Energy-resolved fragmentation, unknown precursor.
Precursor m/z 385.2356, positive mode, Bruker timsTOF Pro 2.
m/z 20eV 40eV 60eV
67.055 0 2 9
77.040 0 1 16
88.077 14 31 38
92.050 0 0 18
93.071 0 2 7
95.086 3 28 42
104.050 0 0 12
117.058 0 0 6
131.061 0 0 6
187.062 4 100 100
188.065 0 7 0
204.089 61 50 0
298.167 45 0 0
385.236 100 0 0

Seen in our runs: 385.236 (C20H29N6O2+) tops the low-energy scan, 187.062 (C9H7N4O+) tops the high-energy scan.
ADDUCT	[M+H]+
FRAGMENTS	298.167 C16H20N5O+; 204.089 C9H10N5O+; 187.062 C9H7N4O+; 95.086 C7H11+; 92.050 C6H6N+; 88.077 C4H10NO+; 77.040 C6H5+
FORMULA	C20H28N6O2
SMILES	O=C(NCC1(N2CCOCC2)CCCCC1)Nc1cnn(-c2ccccc2)n1
